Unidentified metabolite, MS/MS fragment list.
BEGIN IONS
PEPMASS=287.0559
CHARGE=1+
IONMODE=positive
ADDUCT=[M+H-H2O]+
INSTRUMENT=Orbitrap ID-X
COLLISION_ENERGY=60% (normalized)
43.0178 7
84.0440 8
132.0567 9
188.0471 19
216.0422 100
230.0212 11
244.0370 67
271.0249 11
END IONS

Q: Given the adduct [M+H-H2O]+, what is the neutral mass? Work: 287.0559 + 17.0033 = 304.0592 Da.
Entry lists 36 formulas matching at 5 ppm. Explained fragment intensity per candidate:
C10H15F3O5S -0.1 ppm, 88%
C15H12O7 +2.9 ppm, 97%
C13H14F2O4S +3.6 ppm, 97%
Parsimony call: C15H12O7 (+2.9 ppm, RDBE 10) beats C13H14F2O4S, which covers the fragments equally but needs more heteroatom kinds.
What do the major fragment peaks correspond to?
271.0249 C14H7O6+, loss of CH4
244.0370 C13H8O5+, loss of C2H3O
230.0212 C12H6O5+, loss of C3H5O
216.0422 C12H8O4+, loss of C3H3O2
188.0471 C11H8O3+, loss of C4H3O3
43.0178 C2H3O+, loss of C13H8O5
Candidate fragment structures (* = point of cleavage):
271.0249 *c1cc2oc3c(c(=O)c2c(C(=O)O)c1O)COC(C)=C3
Molecule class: Benzopyrans / 1-benzopyrans
What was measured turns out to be COc1cc2oc3c(c(=O)c2c(C(=O)O)c1O)COC(C)=C3, i.e. C15H12O7.
